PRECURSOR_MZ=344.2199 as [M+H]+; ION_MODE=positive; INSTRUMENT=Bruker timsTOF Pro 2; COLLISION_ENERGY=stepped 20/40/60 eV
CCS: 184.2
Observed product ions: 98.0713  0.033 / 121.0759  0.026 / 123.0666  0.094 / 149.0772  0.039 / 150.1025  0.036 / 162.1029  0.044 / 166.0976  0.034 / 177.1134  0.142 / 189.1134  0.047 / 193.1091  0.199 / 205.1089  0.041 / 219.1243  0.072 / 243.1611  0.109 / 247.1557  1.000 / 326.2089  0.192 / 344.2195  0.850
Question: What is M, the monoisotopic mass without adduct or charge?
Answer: 343.2121
Question: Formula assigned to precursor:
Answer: C17H26N7O+
Question: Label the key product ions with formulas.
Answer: 326.2089 C17H24N7+, 247.1557 C13H19N4O+, 243.1611 C14H19N4+, 193.1091 C9H13N4O+, 177.1134 C9H13N4+
Question: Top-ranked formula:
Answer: C17H25N7O
Question: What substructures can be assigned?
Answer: alcohol; aniline nitrogen; piperidine; pyrimidine
Question: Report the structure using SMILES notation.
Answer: Cn1cnnc1CC1(O)CCCN(c2cc(NCC3CC3)ncn2)C1
